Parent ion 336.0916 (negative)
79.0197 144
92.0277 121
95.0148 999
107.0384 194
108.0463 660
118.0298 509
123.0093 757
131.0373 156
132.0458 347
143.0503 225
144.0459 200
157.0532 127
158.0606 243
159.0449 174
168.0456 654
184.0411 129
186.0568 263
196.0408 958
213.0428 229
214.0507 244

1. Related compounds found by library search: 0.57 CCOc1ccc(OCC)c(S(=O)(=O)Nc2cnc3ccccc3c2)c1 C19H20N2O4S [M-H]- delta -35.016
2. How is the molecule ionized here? [M-H]-
3. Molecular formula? C16H19NO5S
4. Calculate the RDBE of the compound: 8
5. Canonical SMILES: CCOc1ccc(OCC)c(S(=O)(=O)Nc2cccc(O)c2)c1
6. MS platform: Bruker timsTOF Pro 2
7. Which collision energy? 60 eV
8. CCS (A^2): 176.5
